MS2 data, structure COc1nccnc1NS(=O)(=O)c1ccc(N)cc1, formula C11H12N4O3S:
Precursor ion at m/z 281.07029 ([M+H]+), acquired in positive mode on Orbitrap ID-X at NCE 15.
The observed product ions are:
| m/z | rel. int. | ion |
|---|---|---|
| 92.04953 | 3 | C6H6N+ |
| 108.04441 | 6 |  |
| 126.06617 | 5 | C5H8N3O+ |
| 156.01128 | 99 | C6H6NO2S+ |
| 215.09277 | 2 |  |
| 281.07031 | 100 | C11H13N4O3S+ |
